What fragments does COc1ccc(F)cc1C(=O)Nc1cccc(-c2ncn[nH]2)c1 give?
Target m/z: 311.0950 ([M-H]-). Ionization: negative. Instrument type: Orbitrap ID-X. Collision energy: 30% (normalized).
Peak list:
- DOMINANT, > 30 %: 185.0461 [C9H5N4O-]
- INTERMEDIATE, 5–30 %: 95.0297 [C6H4F-]; 111.0246 [C6H4FO-]; 311.0944 [C16H12FN4O2-]
